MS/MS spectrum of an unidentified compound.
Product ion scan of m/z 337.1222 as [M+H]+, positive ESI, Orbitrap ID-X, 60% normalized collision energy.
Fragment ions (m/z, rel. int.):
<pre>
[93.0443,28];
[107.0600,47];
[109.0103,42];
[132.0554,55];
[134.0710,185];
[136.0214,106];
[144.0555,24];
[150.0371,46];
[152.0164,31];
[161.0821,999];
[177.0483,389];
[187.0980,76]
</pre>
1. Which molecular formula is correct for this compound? C17H16N6S
2. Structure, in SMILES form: s1nc(N2CCN(c3nccn4nccc34)CC2)c2ccccc12
